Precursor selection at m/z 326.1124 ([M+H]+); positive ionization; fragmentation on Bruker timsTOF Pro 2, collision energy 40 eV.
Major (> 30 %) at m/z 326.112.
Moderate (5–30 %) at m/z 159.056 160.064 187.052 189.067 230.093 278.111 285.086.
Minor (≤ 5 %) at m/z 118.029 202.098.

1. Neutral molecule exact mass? 325.1038
2. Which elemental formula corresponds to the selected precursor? C15H15F3N3O2+
3. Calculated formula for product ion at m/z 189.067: C10H9N2O2+
4. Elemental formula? C15H14F3N3O2
5. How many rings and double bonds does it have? 9
6. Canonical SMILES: C1CCN(C(=O)c2ccc3c(=O)[nH]c(C)nc3c2)C1C(F)(F)F
